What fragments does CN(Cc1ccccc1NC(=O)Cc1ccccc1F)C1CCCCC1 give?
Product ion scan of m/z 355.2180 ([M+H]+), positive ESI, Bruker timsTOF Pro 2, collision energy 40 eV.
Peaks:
Strong (> 30 %)	106.0659	242.0980 [C15H13FNO+]
Medium (5–30 %)	109.0456 [C7H6F+]	114.1285 [C7H16N+]	146.0610 [C9H8NO+]	214.1032 [C14H13FN+]	224.0872 [C15H11FN+]
Weak (≤ 5 %)	194.0967 [C14H12N+]	197.0757
